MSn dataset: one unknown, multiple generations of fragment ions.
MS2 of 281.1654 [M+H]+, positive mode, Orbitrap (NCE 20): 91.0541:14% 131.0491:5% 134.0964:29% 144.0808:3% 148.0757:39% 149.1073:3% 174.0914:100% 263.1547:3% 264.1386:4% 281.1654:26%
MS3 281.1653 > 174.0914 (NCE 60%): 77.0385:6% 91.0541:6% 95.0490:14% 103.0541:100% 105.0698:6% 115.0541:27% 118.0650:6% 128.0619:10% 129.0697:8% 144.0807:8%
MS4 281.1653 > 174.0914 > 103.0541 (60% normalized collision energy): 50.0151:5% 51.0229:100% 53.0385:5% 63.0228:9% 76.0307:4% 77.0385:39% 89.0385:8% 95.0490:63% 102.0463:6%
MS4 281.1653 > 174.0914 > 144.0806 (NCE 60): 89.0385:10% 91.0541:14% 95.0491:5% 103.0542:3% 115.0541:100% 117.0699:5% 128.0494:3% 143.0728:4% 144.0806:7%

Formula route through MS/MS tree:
C18H21N2O+ -(C7H9N)-> C11H12NO+ -(C3H5NO)-> C8H7+
C18H21N2O+ -(C7H9N)-> C11H12NO+ -(CH2O)-> C10H10N+
What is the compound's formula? C18H20N2O
Predicted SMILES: c1cccc(CN(CCN)C(=O)C2Cc3ccccc32)c1
